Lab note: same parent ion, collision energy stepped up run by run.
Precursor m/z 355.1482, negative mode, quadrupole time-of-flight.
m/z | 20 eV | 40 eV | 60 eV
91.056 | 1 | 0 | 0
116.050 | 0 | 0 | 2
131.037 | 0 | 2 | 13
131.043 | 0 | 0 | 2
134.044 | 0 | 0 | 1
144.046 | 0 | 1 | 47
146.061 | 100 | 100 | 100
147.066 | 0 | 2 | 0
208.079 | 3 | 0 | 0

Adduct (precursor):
[M-H]-
What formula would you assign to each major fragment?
146.061 C9H8NO-; 144.046 C9H6NO-; 131.037 C8H5NO-
Deduce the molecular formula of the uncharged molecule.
C20H24N2O2S
Resolved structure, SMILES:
O=C(NC1CCCc2[nH]c(=O)ccc21)C1(c2cccs2)CCCCC1
Identified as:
N-(2-oxo-1,2,5,6,7,8-hexahydroquinolin-5-yl)-1-(thiophen-2-yl)cyclohexane-1-carboxamide
